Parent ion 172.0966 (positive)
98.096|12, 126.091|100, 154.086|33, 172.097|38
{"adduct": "[M+H]+", "formula": "C8H13NO3", "neutral_losses": "H2O (water) to 154.086, CH2O2 (formic acid (or H2O + CO)) to 126.091", "rdbe": "3", "groups": "carboxylic acid, lactam", "smiles": "O=C(O)CN1CCCCCC1=O", "instrument": "Orbitrap ID-X", "collision_energy": "15% (normalized)"}
